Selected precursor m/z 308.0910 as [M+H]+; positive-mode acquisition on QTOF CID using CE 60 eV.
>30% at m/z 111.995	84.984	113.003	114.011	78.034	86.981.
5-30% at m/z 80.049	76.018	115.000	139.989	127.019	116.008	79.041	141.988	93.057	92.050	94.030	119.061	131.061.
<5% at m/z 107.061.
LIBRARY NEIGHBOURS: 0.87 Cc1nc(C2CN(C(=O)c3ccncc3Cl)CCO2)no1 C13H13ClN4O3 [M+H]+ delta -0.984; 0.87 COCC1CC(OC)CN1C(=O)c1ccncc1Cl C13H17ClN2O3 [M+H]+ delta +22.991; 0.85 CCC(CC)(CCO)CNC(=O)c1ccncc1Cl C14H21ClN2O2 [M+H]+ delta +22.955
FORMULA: C13H14ClN5O2
FRAGMENTS: 139.989 C6H3ClNO+, 119.061 C7H7N2+, 114.011 C5H5ClN+, 111.995 C5H3ClN+, 94.030 C5H4NO+, 80.049 C5H6N+, 78.034 C5H4N+, 76.018 C5H2N+
SMILES: c1(C(=O)N2CC(OC)C(c3c[nH]nn3)C2)ccncc1Cl
